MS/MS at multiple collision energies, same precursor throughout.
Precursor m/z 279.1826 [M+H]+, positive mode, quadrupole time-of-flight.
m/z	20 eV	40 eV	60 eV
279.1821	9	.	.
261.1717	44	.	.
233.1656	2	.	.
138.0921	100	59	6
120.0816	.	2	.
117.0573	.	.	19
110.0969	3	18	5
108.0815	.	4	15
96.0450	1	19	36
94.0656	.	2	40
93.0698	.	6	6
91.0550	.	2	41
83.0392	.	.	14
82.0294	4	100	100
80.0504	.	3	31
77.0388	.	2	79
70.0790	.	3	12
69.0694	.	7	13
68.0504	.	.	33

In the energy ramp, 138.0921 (C8H12NO+) starts as the base peak and 82.0294 (C4H4NO+) ends as it.
{"fragments": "261.1717 C14H21N4O+; 138.0921 C8H12NO+; 110.0969 C7H12N+; 108.0815 C7H10N+; 94.0656 C6H8N+; 83.0392 C4H5NO+; 82.0294 C4H4NO+; 80.0504 C5H6N+", "formula": "C14H22N4O2", "smiles": "c1c(CC(C)(C)O)nnn1Cc1coc(C(C)(C)C)n1"}
